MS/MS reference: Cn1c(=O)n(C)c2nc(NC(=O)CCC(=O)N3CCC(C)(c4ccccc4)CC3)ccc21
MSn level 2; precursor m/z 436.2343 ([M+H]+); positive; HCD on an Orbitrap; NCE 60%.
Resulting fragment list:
117.0697=100(C9H9+) 258.1486=55(C16H20NO2+) 131.0854=40(C10H11+) 230.1538=31(C15H20NO+) 176.1433=15(C12H18N+) 159.1166=13(C12H15+) 91.0541=12(C7H7+) 100.0391=12(C4H6NO2+) 56.0494=11(C3H6N+) 105.0697=9(C8H9+) 215.0927=8(C11H11N4O+) 202.1225=7(C13H16NO+) 160.1120=6(C11H14N+) 180.0766=4 81.0697=4(C6H9+) 174.1276=4(C12H16N+) 84.0442=4(C4H6NO+) 202.1588=3(C14H20N+) 145.0646=3 55.0178=2(C3H3O+)
